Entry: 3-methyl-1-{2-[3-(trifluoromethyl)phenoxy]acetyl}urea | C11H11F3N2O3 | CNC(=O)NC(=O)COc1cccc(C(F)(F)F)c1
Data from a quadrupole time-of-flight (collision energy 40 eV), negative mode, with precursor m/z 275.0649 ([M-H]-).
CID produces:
HIGH [30-100%]: m/z 161.022 [C7H4F3O-],160.038
MID [5-30%]: m/z 121.010 [C7H2FO-]
LOW [0-5%]: m/z 141.015
CCS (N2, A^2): 159.9
